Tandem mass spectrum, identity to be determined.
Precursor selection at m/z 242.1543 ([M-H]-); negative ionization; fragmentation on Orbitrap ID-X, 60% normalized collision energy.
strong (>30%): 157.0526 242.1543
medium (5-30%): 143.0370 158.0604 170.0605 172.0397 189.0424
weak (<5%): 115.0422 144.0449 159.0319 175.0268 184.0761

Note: [M-H]- assumed; M = 242.1543 + 1.0073 = 243.1616 Da.
For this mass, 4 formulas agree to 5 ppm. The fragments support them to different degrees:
C6H19F2N7O -1.4 ppm, 9%
C16H21NO -3.0 ppm, 81%
C9H18FN7 +3.3 ppm, 2%
The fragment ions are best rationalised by C16H21NO (delta -3.0 ppm, RDBE 7).
Assigned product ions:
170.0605 C11H8NO-, loss of C5H12
158.0604 C10H8NO-, loss of C6H12
157.0526 C10H7NO-, loss of C6H13
144.0449 C9H6NO-, loss of C7H14
143.0370 C9H5NO-, loss of C7H15
115.0422 C8H5N-, loss of C8H15O
Annotated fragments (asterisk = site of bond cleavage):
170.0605 *CCc1cc(=O)c2ccccc2[nH]1
158.0604 *Cc1cc(=O)c2ccccc2[nH]1
157.0526 *Cc1cc(=O)c2ccccc2[nH]1
144.0449 *c1cc(=O)c2ccccc2[nH]1
Compound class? Organoheterocyclic compounds > Quinolines and derivatives
List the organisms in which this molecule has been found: Ruta graveolens, Pseudomonas aeruginosa
This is 2-heptylquinolin-4(1H)-one (C16H21NO): CCCCCCCc1cc(=O)c2ccccc2[nH]1
